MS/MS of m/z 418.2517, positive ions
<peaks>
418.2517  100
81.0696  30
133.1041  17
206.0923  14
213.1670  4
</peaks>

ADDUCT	[M+H]+
FORMULA	C22H35N3O3Si
SMILES	Nc1nc2cc(C(=O)OCC)ccc2n1C1CCC(O[Si](C)(C)C(C)(C)C)CC1
INSTRUMENT	Orbitrap ID-X
COLLISION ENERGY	NCE 20
